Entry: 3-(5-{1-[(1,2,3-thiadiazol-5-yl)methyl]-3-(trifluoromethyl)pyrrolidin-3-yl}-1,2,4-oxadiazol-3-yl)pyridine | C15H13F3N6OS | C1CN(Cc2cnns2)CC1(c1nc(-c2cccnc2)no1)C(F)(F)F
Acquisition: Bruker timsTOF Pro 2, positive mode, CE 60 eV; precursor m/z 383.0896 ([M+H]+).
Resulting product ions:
242.054 47 C10H7F3N3O+
174.053 11
154.047 12
150.053 30 C6H7F3N+
132.056 100 C7H6N3+
127.036 11
121.040 86
120.056 14 C6H6N3+
105.058 15
105.045 35
104.050 7
78.035 80
